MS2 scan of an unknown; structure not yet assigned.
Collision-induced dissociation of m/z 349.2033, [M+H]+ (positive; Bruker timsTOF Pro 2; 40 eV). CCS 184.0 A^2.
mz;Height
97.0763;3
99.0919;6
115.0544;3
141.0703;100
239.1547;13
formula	C21H24N4O
smiles	c1ccc2c(CN3CCN(Cc4nnc(C5CC5)o4)CC3)cccc2c1
